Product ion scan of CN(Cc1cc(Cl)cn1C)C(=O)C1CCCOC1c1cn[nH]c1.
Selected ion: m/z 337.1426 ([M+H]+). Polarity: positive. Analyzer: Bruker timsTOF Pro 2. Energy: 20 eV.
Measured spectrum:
81.045 27 C4H5N2+
128.027 100 C6H7ClN+
165.103 6 C9H13N2O+
179.082 6 C9H11N2O2+
222.124 10 C11H16N3O2+
CCS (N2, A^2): 172.9
